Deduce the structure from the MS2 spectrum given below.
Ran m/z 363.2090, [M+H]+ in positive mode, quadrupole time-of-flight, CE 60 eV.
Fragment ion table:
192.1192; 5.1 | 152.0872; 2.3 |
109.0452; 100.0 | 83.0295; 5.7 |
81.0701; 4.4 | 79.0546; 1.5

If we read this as [M+H]+, the neutral should be 363.2090 - 1.0073 = 362.2017 Da.
43 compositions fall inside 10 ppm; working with C20H27FN2O3 (+3.2 ppm; RDBE 8).
Explained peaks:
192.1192 C12H15FN+, loss of C8H13NO3
109.0452 C7H6F+, loss of C13H22N2O3; fluorobenzyl
81.0701 C6H9+, loss of C14H19FN2O3
Pieces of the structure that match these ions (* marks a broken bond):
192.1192 *C1CCCN(Cc2cccc(F)c2)C1
109.0452 *Cc1cccc(F)c1
81.0701 *C1CCC(*)CC1
These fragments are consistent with 4-{1-[(3-fluorophenyl)methyl]piperidine-3-amido}cyclohexane-1-carboxylic acid, C20H27FN2O3 (O=C(O)C1CCC(NC(=O)C2CCCN(Cc3cccc(F)c3)C2)CC1).
